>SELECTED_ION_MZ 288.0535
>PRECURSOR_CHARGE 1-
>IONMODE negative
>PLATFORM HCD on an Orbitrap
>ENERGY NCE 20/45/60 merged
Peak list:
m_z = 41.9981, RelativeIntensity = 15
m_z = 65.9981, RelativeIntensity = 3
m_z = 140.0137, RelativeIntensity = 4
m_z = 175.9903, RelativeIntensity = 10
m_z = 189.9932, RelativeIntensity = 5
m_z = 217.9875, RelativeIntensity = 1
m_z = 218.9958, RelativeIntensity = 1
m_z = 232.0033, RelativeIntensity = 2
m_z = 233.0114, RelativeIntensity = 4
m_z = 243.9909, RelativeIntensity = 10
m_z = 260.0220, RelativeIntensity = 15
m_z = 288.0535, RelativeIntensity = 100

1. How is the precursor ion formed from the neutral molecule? [M-H]-
2. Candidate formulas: C10H10F3N5S (-0.4 ppm), C13H12N3O3P (-2.9 ppm), C9H17F2NO3S2 (-3.5 ppm), C14H12ClN3O2 (-3.6 ppm); 24 CHNOPSFCl formulas within 5 ppm
3. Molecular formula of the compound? C14H12ClN3O2
4. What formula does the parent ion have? C14H11ClN3O2-
5. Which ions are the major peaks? 260.0220 C12H7ClN3O2-, 243.9909 C11H3ClN3O2-, 233.0114 C11H6ClN2O2-, 189.9932 C9H3ClN2O-, 41.9981 CNO-
6. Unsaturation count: 10
7. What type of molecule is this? Organoheterocyclic compounds > Benzofurans
8. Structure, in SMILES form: O=c1nc(C2CCCN2)[nH]c2c1oc1ccc(Cl)cc12
